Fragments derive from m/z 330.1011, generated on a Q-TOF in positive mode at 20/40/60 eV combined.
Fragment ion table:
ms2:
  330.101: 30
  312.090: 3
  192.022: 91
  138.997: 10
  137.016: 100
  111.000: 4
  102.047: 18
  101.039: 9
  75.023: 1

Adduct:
[M+H]+
Determine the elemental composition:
C17H16ClN3O2
Does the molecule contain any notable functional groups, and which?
alcohol, benzene ring, pyrazole, aryl chloride
Structural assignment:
OC1CCc2cnn(Cc3ncc(-c4cccc(Cl)c4)o3)c2C1
Structure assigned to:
1-{[5-(3-chlorophenyl)-1,3-oxazol-2-yl]methyl}-4,5,6,7-tetrahydro-1H-indazol-6-ol
